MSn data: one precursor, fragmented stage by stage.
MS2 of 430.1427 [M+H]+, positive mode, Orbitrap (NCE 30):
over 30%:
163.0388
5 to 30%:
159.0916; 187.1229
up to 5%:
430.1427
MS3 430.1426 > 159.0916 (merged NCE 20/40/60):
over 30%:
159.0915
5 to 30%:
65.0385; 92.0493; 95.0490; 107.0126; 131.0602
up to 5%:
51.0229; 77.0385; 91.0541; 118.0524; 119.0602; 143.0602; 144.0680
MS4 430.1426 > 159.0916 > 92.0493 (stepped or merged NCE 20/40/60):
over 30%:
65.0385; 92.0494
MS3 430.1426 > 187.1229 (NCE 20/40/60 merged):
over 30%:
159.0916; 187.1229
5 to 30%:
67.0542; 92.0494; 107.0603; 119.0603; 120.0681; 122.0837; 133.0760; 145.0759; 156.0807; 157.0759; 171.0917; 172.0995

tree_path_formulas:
C21H24N3O5S+ -(C11H13NO5S)-> C10H11N2+ -(C4H5N)-> C6H6N+
C21H24N3O5S+ -(C9H9NO5S)-> C12H15N2+
Formula	C21H23N3O5S
Smiles	CN1c2ccccc2N(C2CCN(C(=O)c3cccc4c3OCCO4)CC2)S1(=O)=O
